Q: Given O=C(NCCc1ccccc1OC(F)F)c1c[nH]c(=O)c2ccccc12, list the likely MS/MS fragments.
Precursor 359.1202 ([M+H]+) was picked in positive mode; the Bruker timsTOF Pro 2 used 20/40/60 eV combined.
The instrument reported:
strong [30-100%]: m/z 148.0761 [C9H10NO+],172.0401
medium [5-30%]: m/z 89.0390 [C7H5+],144.0452,359.1206 [C19H17F2N2O3+]
weak [0-5%]: m/z 103.0549,116.0501,117.0344,118.0658,120.0815,121.0660,128.0496 [C9H6N+],176.0510 [C10H7FNO+]
